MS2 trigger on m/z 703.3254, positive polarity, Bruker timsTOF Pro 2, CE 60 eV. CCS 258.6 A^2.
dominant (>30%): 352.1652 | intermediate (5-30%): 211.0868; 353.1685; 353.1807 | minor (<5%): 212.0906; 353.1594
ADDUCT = [2M+H]+
FORMULA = C20H21N3O3
FRAGMENTS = 352.1652 C20H22N3O3+; 211.0868 C13H11N2O+
SMILES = CN(c1ccccc1)c1ccc(C(=O)N2CCCC23CCOC3=O)cn1
